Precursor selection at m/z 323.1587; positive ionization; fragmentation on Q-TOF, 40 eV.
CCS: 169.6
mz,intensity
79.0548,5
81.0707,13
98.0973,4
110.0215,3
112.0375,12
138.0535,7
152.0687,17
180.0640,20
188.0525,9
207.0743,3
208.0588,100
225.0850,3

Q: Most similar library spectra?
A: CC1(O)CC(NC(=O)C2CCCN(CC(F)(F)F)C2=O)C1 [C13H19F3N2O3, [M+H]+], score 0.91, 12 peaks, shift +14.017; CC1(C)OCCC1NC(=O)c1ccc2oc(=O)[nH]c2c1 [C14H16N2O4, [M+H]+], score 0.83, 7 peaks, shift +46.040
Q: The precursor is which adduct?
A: [M+H]+
Q: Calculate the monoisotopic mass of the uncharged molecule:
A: 322.1504
Q: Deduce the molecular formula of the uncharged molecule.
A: C14H21F3N2O3
Q: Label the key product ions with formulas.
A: 208.0588 C8H9F3NO2+, 180.0640 C7H9F3NO+, 152.0687 C6H9F3N+
Q: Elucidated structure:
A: C1CCN(CC(F)(F)F)C(=O)C1C(=O)NCC1CCCC1O
